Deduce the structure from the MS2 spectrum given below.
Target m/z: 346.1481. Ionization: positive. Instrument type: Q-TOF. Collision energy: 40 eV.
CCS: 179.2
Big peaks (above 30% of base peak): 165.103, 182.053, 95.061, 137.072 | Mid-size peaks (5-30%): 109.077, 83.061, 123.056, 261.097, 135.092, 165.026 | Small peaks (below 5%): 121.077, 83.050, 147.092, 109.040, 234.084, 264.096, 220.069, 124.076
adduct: [M+H]+
precursor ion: C17H18F2N5O+
formula: C17H17F2N5O
groups: benzene ring; pyrazole; pyrimidine; aryl fluoride
smiles: Cn1cc(C2OCCCC2Nc2ncnc3cc(F)c(F)cc23)cn1
